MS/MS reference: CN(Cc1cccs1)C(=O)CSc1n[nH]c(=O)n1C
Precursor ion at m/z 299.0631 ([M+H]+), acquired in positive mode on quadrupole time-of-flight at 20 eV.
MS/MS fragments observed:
strong (>30%): 97.0115 [C5H5S+] 172.0182 [C5H6N3O2S+] 215.0603 [C7H11N4O2S+]
medium (5-30%): 128.0539 [C6H10NS+] 158.0392 299.0636 [C11H15N4O2S2+]
weak (<5%): 104.0168 [C3H6NOS+] 144.0226 [C4H6N3OS+] 186.0343 [C6H8N3O2S+] 268.0222 [C10H10N3O2S2+]
CCS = 165.2
